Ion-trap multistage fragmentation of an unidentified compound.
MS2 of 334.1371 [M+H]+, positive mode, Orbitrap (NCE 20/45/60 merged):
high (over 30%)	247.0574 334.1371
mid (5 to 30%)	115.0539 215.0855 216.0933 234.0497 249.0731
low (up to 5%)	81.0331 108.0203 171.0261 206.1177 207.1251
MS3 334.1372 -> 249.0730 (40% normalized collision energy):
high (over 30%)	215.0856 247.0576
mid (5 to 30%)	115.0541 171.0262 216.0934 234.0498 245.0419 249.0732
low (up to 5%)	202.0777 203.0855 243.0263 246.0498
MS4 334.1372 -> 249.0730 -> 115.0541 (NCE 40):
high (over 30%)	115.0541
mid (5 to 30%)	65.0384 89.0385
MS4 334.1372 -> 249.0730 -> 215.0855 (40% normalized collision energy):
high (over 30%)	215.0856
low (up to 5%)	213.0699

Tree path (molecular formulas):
C20H20N3S+ -(C3H7N3)-> C17H13S+ -(H2S)-> C17H11+
FORMULA	C20H19N3S
NAME	N-(4,5-dihydro-1H-imidazol-2-yl)-N-[2-(1-naphthylsulfanyl)benzyl]amine
SMILES	c1ccc2c(Sc3ccccc3CNC3=NCCN3)cccc2c1
